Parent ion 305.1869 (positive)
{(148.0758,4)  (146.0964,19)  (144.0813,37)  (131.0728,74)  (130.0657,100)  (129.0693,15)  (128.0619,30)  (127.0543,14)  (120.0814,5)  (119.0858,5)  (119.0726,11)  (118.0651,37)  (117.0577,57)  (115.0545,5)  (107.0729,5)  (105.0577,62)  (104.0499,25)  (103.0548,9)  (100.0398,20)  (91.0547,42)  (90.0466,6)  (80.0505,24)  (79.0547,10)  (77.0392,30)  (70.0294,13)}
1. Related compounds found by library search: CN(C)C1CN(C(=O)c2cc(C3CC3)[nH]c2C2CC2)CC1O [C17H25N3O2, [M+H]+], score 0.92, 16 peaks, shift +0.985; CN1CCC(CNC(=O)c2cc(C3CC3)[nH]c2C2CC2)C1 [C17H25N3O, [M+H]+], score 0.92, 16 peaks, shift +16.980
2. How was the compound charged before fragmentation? [M+H]+
3. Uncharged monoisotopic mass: 304.1787
4. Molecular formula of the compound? C17H24N2O3
5. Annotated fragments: 131.0728 C9H9N+, 130.0657 C9H8N+, 117.0577 C8H7N+, 105.0577 C7H7N+, 91.0547 C7H7+
6. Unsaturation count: 7
7. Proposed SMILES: COC1CN(C(=O)c2cc(C3CC3)[nH]c2C2CC2)CC1OC
8. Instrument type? Bruker timsTOF Pro 2
9. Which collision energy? 60 eV
10. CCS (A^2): 177.7
